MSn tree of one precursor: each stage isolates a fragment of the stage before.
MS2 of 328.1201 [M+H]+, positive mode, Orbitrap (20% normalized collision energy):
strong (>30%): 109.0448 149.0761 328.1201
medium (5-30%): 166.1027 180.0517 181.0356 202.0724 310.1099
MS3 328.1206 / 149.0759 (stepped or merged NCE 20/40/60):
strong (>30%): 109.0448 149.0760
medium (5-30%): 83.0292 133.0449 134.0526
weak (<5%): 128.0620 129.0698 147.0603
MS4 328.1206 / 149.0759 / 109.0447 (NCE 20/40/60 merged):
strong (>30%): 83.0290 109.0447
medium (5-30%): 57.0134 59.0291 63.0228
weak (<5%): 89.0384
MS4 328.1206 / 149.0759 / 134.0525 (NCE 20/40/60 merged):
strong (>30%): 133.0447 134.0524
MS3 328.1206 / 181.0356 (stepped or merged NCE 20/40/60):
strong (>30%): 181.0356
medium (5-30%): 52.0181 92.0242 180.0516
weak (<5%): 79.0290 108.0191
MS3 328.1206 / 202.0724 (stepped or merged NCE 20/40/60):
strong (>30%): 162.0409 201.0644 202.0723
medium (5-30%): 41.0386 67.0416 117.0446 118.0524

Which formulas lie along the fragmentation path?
C16H15FN5O2+, minus C6H5N5O2 gives C10H10F+, minus C3H4 gives C7H6F+
C16H15FN5O2+, minus C6H5N5O2 gives C10H10F+, minus CH3 gives C9H7F+
C16H15FN5O2+, minus C7H7FO gives C9H8N5O+
{"formula": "C16H14FN5O2", "smiles": "O=C(c1[nH]nc2nc[nH]c(=O)c12)N(Cc1ccccc1F)C1CC1"}
